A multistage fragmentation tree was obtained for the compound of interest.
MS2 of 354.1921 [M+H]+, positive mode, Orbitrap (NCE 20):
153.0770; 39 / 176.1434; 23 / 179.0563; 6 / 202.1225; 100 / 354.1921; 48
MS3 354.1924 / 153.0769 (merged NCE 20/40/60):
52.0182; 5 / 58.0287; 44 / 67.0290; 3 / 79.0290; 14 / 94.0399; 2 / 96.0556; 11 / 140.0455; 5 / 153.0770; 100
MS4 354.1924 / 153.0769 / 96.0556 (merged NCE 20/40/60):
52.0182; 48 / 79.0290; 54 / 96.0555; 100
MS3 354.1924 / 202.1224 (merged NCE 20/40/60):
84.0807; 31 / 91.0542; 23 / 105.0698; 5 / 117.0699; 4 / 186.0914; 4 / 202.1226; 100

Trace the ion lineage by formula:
C19H24N5O2+, minus C13H15NO gives C6H9N4O+, minus C2H3NO gives C4H6N3+
C19H24N5O2+, minus C6H8N4O gives C13H16NO+
{"formula": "C19H23N5O2", "smiles": "CNC(=O)c1ccc(NC(=O)N2CCCC2(C)Cc2ccccc2)nn1"}
